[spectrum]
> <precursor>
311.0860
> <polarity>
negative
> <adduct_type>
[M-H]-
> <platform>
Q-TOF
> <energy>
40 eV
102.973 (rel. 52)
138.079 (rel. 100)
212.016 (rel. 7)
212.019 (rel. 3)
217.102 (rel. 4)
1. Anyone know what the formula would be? C14H17FN2O3S
2. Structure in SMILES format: c1(CS(=O)(=O)Cc2nnc(C(C)(C)C)o2)ccc(F)cc1
